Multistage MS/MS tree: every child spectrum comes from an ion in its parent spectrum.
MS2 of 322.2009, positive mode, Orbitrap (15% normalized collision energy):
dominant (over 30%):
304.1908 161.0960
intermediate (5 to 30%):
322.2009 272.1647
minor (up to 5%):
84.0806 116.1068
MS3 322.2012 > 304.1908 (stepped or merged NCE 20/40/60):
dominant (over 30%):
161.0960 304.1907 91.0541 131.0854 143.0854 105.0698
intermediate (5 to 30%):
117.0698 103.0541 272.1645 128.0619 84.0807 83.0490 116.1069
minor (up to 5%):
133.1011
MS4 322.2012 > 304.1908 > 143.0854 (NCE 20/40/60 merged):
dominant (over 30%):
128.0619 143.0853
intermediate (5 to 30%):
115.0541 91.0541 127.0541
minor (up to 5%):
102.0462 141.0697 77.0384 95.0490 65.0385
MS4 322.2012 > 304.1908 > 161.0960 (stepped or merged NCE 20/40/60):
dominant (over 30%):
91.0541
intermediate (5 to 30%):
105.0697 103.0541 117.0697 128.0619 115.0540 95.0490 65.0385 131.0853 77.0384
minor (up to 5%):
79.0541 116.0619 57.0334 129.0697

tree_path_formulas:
C18H28NO4+ -(H2O)-> C18H26NO3+ -(C7H15NO3)-> C11H11+
C18H28NO4+ -(H2O)-> C18H26NO3+ -(C7H13NO2)-> C11H13O+
ADDUCT: [M+H]+
FORMULA: C18H27NO4
SMILES: O=C(NCC(C)(O)CCOC)C1(c2ccccc2)CCOCC1
